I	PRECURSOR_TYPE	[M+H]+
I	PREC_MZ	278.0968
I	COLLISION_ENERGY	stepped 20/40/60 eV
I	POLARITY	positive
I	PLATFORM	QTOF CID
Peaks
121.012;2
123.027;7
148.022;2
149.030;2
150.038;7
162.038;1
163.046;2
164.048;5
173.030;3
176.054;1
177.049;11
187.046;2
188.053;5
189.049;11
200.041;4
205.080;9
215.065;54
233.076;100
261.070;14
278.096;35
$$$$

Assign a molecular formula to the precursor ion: C13H16N3O2S+. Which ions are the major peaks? 261.070 C13H13N2O2S+; 233.076 C12H13N2OS+; 215.065 C12H11N2S+; 189.049 C10H9N2S+; 177.049 C9H9N2S+. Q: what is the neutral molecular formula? C13H15N3O2S. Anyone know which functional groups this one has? amide; alcohol; benzene ring; pyrrolidine; thiazole. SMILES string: C1C(O)CC(C(N)=O)N1c1nc2cccc(C)c2s1.
